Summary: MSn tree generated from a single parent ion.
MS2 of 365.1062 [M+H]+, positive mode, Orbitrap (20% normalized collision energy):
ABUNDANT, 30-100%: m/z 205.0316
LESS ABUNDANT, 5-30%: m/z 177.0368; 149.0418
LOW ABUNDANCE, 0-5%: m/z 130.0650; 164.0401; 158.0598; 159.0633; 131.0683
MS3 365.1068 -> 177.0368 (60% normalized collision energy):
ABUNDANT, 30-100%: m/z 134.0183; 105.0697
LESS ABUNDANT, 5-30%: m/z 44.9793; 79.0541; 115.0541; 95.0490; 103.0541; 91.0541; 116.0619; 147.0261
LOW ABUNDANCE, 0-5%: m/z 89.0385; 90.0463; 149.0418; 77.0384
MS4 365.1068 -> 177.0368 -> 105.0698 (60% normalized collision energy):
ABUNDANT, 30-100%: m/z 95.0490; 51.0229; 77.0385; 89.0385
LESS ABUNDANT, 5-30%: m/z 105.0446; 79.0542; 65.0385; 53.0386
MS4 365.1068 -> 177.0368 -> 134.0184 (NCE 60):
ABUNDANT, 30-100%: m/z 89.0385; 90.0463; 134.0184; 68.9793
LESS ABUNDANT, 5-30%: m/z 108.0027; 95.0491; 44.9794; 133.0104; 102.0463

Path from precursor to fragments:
C19H17N4O2S+ -(C9H8N4O)-> C10H9OS+ -(C2H3O)-> C8H6S+
FORMULA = C19H16N4O2S
SMILES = c12cc(C)ccc1c(CSc1nnnn1-c1ccc(C)cc1)cc(=O)o2
